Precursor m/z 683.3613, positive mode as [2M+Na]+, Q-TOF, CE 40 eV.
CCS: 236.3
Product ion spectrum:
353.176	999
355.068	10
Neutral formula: C18H23FN4O
Ion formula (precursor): C36H46F2N8NaO2+
rdbe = 9
